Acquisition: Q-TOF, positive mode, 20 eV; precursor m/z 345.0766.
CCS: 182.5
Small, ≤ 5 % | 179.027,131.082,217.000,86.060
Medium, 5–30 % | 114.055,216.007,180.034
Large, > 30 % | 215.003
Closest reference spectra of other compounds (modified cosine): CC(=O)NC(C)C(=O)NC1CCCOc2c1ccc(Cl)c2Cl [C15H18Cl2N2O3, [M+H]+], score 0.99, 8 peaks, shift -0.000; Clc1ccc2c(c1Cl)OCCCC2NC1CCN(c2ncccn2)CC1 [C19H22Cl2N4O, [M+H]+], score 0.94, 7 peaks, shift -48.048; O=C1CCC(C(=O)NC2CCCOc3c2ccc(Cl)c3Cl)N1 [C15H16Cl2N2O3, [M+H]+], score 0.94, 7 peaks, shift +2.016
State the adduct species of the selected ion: [M+H]+
Formulas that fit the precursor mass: C12H6F2N10O (-0.3 ppm), C15H18Cl2N2O3 (-0.4 ppm), C12H11F3N6OS (+7.6 ppm), C9H18FN4O5PS (-7.6 ppm), C11H22Cl2N4S2 (+8.8 ppm); 114 CHNOPSFCl formulas within 10 ppm
What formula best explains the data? C15H18Cl2N2O3
What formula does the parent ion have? C15H19Cl2N2O3+
Which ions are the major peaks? 215.003 C10H9Cl2O+; 179.027 C10H8ClO+; 114.055 C5H8NO2+
Q: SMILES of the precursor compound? c1cc2c(c(Cl)c1Cl)OCCCC2NC(=O)CNC(=O)CC
